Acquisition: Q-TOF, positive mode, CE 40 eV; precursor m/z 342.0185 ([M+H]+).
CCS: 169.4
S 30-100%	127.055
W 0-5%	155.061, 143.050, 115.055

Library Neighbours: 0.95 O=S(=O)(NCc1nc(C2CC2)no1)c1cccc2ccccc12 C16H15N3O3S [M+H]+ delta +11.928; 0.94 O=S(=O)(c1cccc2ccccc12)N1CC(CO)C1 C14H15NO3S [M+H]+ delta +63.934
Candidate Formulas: C14H5FN5O3P (-0.5 ppm), C11H3F4N7S (+1.6 ppm), C15H7N3O5S (+1.7 ppm), C13H9F2N3O2S2 (+2.3 ppm), C18H6F3NOS (-2.9 ppm); 106 CHNOPSFCl formulas within 10 ppm
Formula: C13H9F2N3O2S2
Groups: sulfonamide; benzene ring
Smiles: O=S(=O)(Nc1nnc(C(F)F)s1)c1cccc2ccccc12
